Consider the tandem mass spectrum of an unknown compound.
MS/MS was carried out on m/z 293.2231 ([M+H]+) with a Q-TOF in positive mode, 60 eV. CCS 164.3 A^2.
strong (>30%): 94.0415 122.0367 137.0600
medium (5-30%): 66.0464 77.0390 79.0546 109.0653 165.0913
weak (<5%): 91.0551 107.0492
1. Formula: C17H28N2O2
2. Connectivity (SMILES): CCOc1cc(CNCC2CCCN(C)C2)ccc1OC
